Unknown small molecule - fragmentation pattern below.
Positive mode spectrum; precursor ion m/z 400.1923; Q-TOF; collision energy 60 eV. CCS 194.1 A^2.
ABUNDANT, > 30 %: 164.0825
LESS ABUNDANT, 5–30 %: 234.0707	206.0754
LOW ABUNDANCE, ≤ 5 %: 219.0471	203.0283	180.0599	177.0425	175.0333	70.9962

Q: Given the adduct [M+H]+, what is the neutral mass? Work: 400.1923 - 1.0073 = 399.1850 Da.
Formula: C19H25N7OS, +2.2 ppm, RDBE 11 (one of 83 candidates at 10 ppm).
How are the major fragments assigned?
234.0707 C11H12N3OS+, loss of C8H14N4
206.0754 C10H12N3S+, loss of C9H14N4O
203.0283 C10H7N2OS+, loss of C9H19N5
Suggested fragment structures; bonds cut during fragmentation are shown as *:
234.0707 *Cc1csc(-c2c(C)c(C)nn(C)c2=O)n1
Answer: C19H25N7OS, N1(Cc2csc(-c3c(C)c(C)nn(C)c3=O)n2)CCCC(c2n[nH]c(C)n2)C1
